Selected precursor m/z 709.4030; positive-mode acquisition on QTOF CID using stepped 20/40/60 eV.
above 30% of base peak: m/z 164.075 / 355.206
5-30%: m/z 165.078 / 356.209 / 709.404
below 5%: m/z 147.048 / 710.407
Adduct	[2M+H]+
Formula	C18H30N2O3S
Smiles	CC1CCC(NC(=O)NCC2C3CC4CC(C3)CC2C4)CS1(=O)=O
Name	1-[(adamantan-2-yl)methyl]-3-(6-methyl-1,1-dioxo-1lambda6-thian-3-yl)urea
